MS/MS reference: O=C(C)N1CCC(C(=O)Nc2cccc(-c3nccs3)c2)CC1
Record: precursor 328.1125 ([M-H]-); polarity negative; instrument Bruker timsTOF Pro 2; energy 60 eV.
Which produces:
80.0514/2 = C5H6N-
117.0455/100
175.0336/64 = C9H7N2S-
228.1128/11
Collision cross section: 185.2
